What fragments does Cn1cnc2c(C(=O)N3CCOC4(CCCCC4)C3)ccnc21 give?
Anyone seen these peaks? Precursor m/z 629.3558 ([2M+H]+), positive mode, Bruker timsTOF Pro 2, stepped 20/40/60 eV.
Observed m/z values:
138.127 ... 0.09 = C9H16N+; 203.091 ... 0.10 = C10H11N4O+; 221.105 ... 0.14 = C10H13N4O2+; 297.171 ... 0.05 = C17H21N4O+; 315.183 ... 1.00 = C17H23N4O2+
CCS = 233.5
